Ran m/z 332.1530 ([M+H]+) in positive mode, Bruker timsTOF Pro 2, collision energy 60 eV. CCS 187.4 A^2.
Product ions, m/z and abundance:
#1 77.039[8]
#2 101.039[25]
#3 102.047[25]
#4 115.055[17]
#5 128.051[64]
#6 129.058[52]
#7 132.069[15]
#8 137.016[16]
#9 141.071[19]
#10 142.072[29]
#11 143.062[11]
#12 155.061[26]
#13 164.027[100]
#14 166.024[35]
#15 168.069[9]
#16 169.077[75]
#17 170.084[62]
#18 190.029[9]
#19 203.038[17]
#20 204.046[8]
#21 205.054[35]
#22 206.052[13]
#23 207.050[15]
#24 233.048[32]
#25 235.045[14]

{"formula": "C18H22ClN3O", "smiles": "c1cc(-n2nc(C)c(Cl)c2C)ccc1C(=O)N1CCC(C)CC1"}
